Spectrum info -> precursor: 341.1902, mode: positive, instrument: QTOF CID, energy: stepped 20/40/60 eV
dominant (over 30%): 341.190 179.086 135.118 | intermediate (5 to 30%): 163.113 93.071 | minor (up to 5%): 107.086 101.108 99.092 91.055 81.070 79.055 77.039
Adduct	[M+H]+
Formula	C17H28N2O3S
Smiles	CS(=O)(=O)N1CCCN(C(=O)C2C3CC4CC(C3)CC2C4)CC1
Name	1-(adamantane-2-carbonyl)-4-methanesulfonyl-1,4-diazepane
